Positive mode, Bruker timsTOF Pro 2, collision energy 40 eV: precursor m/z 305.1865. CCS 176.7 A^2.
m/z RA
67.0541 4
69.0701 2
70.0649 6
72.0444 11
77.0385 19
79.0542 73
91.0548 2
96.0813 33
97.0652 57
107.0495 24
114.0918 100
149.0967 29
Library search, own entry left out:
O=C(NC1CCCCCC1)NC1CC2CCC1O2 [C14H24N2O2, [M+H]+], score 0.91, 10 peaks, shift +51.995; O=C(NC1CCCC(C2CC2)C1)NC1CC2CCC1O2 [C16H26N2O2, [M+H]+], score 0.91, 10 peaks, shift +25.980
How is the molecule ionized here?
[M+H]+
Possible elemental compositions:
C17H24N2O3 (+1.7 ppm), C12H25ClN6O (+4.6 ppm), C11H25N6O2P (+5.1 ppm), C12H24F4N2O2 (+6.0 ppm); 15 CHNOPSFCl formulas within 10 ppm
Formula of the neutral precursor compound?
C17H24N2O3
Fragmentation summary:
114.0918 C6H12NO+; 97.0652 C6H9O+; 79.0542 C6H7+
Structure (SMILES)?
CCCOc1cccc(CNC(=O)NC2CC3CCC2O3)c1
